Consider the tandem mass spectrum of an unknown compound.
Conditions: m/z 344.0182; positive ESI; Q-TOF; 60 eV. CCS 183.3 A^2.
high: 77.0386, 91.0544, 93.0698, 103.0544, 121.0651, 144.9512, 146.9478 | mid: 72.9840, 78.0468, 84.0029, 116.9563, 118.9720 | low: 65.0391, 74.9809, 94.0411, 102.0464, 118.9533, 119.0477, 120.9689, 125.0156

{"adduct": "[M+H]+", "fragments": "144.9512 C5H2ClOS+, 118.9720 C4H4ClS+, 103.0544 C8H7+, 91.0544 C7H7+, 77.0386 C6H5+", "formula": "C14H14ClNO3S2", "rdbe": "8", "smiles": "CC(NC(=O)c1ccc(Cl)s1)c1ccc(S(C)(=O)=O)cc1"}
